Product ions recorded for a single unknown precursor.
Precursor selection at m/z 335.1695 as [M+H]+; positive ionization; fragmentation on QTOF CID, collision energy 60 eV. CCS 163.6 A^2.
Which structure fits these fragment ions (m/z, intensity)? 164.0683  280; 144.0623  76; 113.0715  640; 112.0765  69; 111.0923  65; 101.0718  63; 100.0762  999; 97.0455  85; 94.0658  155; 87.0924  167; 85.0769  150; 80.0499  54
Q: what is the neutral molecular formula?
C14H21F3N4O2
Structure, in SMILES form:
CN1CCN(C(=O)NCC23CNCC2(C(F)(F)F)C3)CCC1=O
